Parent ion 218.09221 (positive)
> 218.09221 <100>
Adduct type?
[M+H]+
Formulas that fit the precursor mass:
C11H11N3O2 (-0.9 ppm), C8H15ClF3N (+1.9 ppm), C6H12ClN7 (+3.1 ppm)
From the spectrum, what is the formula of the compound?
C11H11N3O2
Index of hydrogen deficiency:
8
Instrument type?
Orbitrap ID-X
Energy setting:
NCE 20
